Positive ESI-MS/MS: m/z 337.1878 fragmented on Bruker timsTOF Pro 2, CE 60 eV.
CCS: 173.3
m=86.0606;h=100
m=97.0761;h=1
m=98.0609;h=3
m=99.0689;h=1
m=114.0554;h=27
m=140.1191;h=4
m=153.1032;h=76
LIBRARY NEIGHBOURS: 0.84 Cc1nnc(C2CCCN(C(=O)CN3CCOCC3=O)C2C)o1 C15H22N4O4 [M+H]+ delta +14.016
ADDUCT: [M+H]+
FORMULA: C16H24N4O4
FRAGMENTS: 153.1032 C8H13N2O+, 140.1191 C7H14N3+, 114.0554 C5H8NO2+, 86.0606 C4H8NO+
SMILES: CCc1nnc(C2CCCN(C(=O)CN3CCOCC3=O)C2C)o1
